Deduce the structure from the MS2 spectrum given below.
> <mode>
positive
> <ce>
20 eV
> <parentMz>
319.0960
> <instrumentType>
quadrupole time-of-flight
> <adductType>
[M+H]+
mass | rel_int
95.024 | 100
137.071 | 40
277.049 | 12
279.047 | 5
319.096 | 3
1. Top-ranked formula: C15H15ClN4O2
2. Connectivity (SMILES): COc1c(Cl)cccc1-c1noc(-c2ccnn2C(C)C)n1
